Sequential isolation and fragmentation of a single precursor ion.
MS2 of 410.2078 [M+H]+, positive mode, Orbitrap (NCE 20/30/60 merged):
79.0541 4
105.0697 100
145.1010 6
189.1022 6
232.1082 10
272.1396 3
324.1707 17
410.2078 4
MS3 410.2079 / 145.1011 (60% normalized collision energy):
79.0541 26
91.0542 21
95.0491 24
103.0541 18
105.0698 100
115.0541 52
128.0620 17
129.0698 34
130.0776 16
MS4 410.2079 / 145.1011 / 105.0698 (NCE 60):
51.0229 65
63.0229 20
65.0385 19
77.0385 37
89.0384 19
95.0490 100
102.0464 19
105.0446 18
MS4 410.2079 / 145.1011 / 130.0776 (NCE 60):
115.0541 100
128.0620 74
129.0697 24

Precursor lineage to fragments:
C23H28N3O4+, minus C12H15N3O4 gives C11H13+, minus C3H4 gives C8H9+
C23H28N3O4+, minus C12H15N3O4 gives C11H13+, minus CH3 gives C10H10+
Formula:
C23H27N3O4
So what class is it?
Phenoxyacetic acid derivatives
Inferred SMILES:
Cc1ccc(Cn2nc(CCCc3ccc(OC(C)(C)C(=O)O)cc3)[nH]c2=O)cc1
